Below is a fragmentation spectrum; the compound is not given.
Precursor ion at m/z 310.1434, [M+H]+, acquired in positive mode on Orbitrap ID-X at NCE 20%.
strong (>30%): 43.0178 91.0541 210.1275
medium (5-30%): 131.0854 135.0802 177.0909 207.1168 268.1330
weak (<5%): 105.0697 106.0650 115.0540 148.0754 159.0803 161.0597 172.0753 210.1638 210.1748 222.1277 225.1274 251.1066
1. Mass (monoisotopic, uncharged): 309.1365
2. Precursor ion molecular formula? C19H20NO3+
3. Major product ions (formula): 268.1330 C17H18NO2+; 210.1275 C15H16N+; 207.1168 C16H15+; 177.0909 C11H13O2+; 135.0802 C9H11O+; 131.0854 C10H11+; 91.0541 C7H7+; 43.0178 C2H3O+
4. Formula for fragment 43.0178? C2H3O+
5. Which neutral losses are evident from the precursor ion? C2H2O (ketene) to 268.1330
6. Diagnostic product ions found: 91.0541 = benzyl/tropylium
7. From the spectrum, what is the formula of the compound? C19H19NO3
8. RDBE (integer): 11
9. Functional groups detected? ester; lactam; benzene ring
10. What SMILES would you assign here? CC(=O)OC1C(=O)N(Cc2ccccc2)C1c1ccc(C)cc1
